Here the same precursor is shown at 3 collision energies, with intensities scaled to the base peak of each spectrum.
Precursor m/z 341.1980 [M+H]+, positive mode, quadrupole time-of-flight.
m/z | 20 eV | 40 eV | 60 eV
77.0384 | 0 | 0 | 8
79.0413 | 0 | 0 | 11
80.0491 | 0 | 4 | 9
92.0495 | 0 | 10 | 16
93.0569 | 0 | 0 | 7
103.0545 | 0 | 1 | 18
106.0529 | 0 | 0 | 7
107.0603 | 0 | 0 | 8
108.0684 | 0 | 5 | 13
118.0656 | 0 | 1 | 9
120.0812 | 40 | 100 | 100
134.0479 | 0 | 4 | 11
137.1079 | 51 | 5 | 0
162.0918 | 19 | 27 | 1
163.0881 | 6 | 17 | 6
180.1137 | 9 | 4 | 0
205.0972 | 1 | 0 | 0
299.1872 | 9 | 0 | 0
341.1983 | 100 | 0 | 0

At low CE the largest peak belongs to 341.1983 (C19H25N4O2+); by high CE, 120.0812 (C8H10N+) is largest.
1. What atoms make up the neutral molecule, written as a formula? C19H24N4O2
2. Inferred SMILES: CCC(NC(=O)NC(C)c1cccc(NC(C)=O)c1)c1ccncc1
3. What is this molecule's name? N-{3-[1-({[1-(pyridin-4-yl)propyl]carbamoyl}amino)ethyl]phenyl}acetamide
